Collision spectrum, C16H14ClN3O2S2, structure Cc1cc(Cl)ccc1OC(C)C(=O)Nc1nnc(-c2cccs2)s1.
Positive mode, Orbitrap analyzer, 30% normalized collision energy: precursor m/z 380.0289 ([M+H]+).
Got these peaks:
87.997/30
130.019/196
169.041/95
182.992/419
184.000/236
210.015/641
239.018/999
380.028/79
